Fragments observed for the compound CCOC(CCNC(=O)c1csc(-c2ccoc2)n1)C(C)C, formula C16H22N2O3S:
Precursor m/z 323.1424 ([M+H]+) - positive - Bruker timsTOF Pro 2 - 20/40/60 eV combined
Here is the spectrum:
- w up to 5%: 83.086	122.006
- m 5 to 30%: 106.029	150.002	195.023	196.015	207.023
- s over 30%: 177.997	277.101
CCS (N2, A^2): 179.1
